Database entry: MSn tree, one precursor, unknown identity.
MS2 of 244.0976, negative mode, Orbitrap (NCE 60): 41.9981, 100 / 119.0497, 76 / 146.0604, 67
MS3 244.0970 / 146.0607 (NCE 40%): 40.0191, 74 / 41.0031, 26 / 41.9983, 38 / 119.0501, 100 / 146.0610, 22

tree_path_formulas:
C14H14NO3-, minus C5H6O2 gives C9H8NO-
Question: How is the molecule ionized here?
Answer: [M-H]-
Question: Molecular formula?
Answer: C14H15NO3
Question: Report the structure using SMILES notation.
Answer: C1C=CCC(NC(=O)c2cccc(C(=O)O)c2)C1
